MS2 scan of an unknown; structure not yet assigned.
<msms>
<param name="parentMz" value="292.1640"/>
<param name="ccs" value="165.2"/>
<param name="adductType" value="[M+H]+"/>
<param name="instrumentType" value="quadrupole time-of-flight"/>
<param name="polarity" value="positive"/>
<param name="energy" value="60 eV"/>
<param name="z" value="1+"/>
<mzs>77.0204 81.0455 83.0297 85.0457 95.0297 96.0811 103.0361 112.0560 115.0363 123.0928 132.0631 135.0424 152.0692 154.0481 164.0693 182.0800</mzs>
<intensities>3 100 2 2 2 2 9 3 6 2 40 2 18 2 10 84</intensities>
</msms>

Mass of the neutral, [M+H]+ basis: 292.1640 - 1.0073 = 291.1567 Da
Candidates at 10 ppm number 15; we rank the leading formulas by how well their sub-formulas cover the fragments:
C13H20F3N3O +3.0 ppm, 98%
C11H17N9O +3.8 ppm, 76%
C16H19F2N3 +6.9 ppm, 58%
In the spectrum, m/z 77.0204 is attributed to C3H3F2+ from C13H20F3N3O, which C11H17N9O cannot reproduce.
Preferred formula C13H20F3N3O -- +3.0 ppm, RDBE 4, strongest fragment support.
The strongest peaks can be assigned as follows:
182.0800 C7H11F3NO+, loss of C6H10N2
164.0693 C7H9F3N+, loss of C6H12N2O
152.0692 C6H9F3N+, loss of C7H12N2O
132.0631 C6H8F2N+, loss of C7H13FN2O
115.0363 C3H6F3O+, loss of C10H15N3
103.0361 C5H5F2+, loss of C8H16FN3O
These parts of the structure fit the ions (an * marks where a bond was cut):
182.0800 *CN1CCC(O)(C(F)(F)F)CC1
164.0693 *CN1CCC(*)(C(F)(F)F)CC1
152.0692 *N1CCC(*)(C(F)(F)F)CC1
Formula C13H20F3N3O - structure FC(F)(F)C1(O)CCN(Cc2nccn2C(C)C)CC1.
